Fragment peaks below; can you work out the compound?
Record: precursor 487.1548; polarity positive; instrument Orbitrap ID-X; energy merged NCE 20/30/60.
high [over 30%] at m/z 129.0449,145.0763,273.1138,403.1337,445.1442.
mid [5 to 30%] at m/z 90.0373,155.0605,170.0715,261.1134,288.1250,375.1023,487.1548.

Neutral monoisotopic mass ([M+H]+): 487.1548 - 1.0073 = 486.1475 Da
A 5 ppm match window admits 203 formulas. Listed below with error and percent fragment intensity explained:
C25H28ClN2O4P 0.0 ppm, 93%
C16H24FN10O3PS 0.0 ppm, 100%
C25H22N6O3S +0.2 ppm, 100%
C21H27FN2O8S +0.6 ppm, 95%
Tie-break: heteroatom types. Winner C25H22N6O3S (+0.2 ppm, RDBE 18); runner-up C16H24FN10O3PS needs more element kinds.
My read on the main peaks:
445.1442 C23H21N6O2S+, loss of ketene (C2H2O)
403.1337 C21H19N6OS+, loss of C4H4O2
375.1023 C19H15N6OS+, loss of C6H8O2
155.0605 C10H7N2+, loss of C15H16N4O3S
145.0763 C9H9N2+, loss of C16H14N4O3S
Product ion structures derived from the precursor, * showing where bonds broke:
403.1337 *N1c2ccccc2-c2nnc(SCC)nc2OC1c1cn(*)nc1-c1ccccc1
145.0763 *c1cn(*)nc1-c1ccccc1
Record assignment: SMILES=CCSc1nnc2c(n1)OC(c1cn(C(C)=O)nc1-c1ccccc1)N(C(C)=O)c1ccccc1-2; formula=C25H22N6O3S
Isomers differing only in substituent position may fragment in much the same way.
